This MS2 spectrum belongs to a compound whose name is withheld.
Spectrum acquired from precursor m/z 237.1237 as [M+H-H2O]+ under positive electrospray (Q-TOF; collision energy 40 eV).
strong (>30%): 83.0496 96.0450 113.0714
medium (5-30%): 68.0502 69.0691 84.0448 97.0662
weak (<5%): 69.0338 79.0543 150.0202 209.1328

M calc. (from [M+H-H2O]+): 237.1237 + 17.0033 = 254.1270 Da
Accurate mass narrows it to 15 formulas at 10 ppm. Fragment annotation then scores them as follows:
C12H18N2O4 +1.3 ppm, 99%
C9H19FN2O5 -3.2 ppm, 98%
C7H19ClN6O2 +4.7 ppm, 56%
C10H15FN6O -8.5 ppm, 97%
The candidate C12H18N2O4 wins on explained fragment intensity; error +1.3 ppm, RDBE 5.
Assigned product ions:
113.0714 C5H9N2O+, loss of C7H8O2
96.0450 C5H6NO+, loss of C7H11NO2
84.0448 C4H6NO+, loss of C8H11NO2
83.0496 C5H7O+, loss of C7H10N2O2
69.0691 C5H9+, loss of C7H8N2O3
Cleavage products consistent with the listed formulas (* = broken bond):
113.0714 *NCc1nocc1C
96.0450 *Cc1nocc1C
84.0448 *c1nocc1C
69.0691 *CC(C)(C)C*
Verdict: 3,3-dimethyl-4-{[(4-methyl-1,2-oxazol-3-yl)methyl]carbamoyl}butanoic acid, formula C12H18N2O4, SMILES Cc1conc1CNC(=O)CC(C)(C)CC(=O)O.
